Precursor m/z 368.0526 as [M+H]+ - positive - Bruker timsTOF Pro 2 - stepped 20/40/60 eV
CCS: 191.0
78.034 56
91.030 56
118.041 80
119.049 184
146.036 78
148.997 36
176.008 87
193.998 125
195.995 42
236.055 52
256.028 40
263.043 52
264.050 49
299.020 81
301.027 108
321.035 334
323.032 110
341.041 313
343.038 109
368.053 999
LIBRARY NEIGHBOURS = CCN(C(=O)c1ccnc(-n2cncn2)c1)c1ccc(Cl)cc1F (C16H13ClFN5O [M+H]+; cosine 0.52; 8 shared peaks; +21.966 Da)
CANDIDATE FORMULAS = C15H9ClF3N5O (+1.5 ppm), C8H11F5N5O4P (-4.2 ppm), C9H12F2N7O3PS (+6.9 ppm); 143 CHNOPSFCl formulas within 10 ppm
FORMULA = C15H9ClF3N5O
FRAGMENTS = 299.020 C13H7ClF3N2O+, 263.043 C13H6F3N2O+, 193.998 C7H4ClF3N+, 78.034 C5H4N+
SMILES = O=C(Nc1ccc(Cl)c(C(F)(F)F)c1)c1ccnc(-n2cncn2)c1
